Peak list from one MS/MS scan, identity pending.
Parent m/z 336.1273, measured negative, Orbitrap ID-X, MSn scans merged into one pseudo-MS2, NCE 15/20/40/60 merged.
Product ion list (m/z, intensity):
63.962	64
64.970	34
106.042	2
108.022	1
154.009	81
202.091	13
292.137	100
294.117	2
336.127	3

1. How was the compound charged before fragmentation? [M-H]-
2. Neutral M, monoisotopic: 337.1348
3. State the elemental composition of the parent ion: C17H22NO4S-
4. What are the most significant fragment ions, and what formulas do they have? 292.137 C16H22NO2S-; 202.091 C9H16NO2S-; 154.009 C7H6O2S-; 64.970 HO2S-; 63.962 O2S-
5. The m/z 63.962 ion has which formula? O2S-
6. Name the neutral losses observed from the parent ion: CO2 (carbon dioxide) to 292.137
7. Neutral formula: C17H23NO4S
8. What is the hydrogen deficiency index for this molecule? 7
9. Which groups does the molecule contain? carboxylic acid, sulfonamide, benzene ring, pyrrolidine
10. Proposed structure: O=C(O)Cc1cccc(S(=O)(=O)N2CCC(C3CCCC3)C2)c1
